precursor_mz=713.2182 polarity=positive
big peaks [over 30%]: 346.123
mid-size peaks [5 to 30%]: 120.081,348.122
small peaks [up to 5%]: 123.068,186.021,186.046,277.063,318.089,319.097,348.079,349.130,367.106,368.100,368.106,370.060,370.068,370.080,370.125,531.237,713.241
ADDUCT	[2M+Na]+
FORMULA	C17H19N3O3S
GROUPS	aniline nitrogen; nitrile; sulfonamide; benzene ring; pyridine
SMILES	CCOc1ccc(S(=O)(=O)N(CCC#N)c2cccc(C)c2)cn1
INSTRUMENT	Bruker timsTOF Pro 2
COLLISION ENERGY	stepped 20/40/60 eV
CCS	245.5
